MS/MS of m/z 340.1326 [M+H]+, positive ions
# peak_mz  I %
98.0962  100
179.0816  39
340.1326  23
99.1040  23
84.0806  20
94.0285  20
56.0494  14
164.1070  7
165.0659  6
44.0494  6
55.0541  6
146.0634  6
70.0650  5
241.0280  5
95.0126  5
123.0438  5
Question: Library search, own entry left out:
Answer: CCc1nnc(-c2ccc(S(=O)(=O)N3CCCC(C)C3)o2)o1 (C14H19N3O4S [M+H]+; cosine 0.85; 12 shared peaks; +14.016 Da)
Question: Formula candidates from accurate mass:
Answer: C15H21N3O4S (+0.1 ppm), C16H17N7S (-3.8 ppm), C18H20F3NS (-4.5 ppm), C13H26NO5PS (-4.7 ppm); 30 CHNOPSFCl formulas within 5 ppm
Question: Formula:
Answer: C15H21N3O4S
Question: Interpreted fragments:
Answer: 179.0816 C9H11N2O2+, 99.1040 C6H13N+, 98.0962 C6H12N+, 94.0285 C5H4NO+, 84.0806 C5H10N+
Question: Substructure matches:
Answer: sulfonamide, piperidine, furan
Question: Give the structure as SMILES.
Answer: CC1CCN(S(=O)(=O)c2ccc(-c3nnc(C(C)C)o3)o2)CC1
Question: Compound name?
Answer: 4-METHYL-1-({5-[5-(PROPAN-2-YL)-1,3,4-OXADIAZOL-2-YL]FURAN-2-YL}SULFONYL)PIPERIDINE
Question: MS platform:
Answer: Orbitrap ID-X
Question: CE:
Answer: NCE 45
